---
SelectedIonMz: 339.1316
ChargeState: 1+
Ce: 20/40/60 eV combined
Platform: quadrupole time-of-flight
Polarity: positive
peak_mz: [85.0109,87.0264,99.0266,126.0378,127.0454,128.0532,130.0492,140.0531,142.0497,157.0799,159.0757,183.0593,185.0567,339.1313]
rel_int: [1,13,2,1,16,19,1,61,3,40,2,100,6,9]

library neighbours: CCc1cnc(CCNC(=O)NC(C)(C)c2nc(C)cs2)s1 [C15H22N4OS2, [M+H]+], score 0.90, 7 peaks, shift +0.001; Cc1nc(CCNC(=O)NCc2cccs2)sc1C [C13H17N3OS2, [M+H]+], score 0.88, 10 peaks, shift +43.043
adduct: [M+H]+
candidate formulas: C15H14N8O2 (+1.0 ppm), C15H22N4OS2 (+2.4 ppm), C20H16F2N2O (+3.7 ppm), C16H23N2O2PS (+7.5 ppm), C15H25ClFO3P (+8.7 ppm); 69 CHNOPSFCl formulas within 10 ppm
formula: C15H22N4OS2
precursor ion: C15H23N4OS2+
smiles: Cc1nc(C)c(CCNC(=O)NCCc2nc(C)c(C)s2)s1
